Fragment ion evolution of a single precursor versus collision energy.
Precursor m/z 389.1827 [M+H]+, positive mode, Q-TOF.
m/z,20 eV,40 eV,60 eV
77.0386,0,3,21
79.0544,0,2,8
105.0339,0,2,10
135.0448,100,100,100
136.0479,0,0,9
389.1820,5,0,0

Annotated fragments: 135.0448 C8H7O2+, 105.0339 C7H5O+, 77.0386 C6H5+
Molecular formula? C19H24N4O5
Annotation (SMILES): CCn1c(C2OCCC2C)nn(CC(=O)NCc2ccc3c(c2)OCO3)c1=O
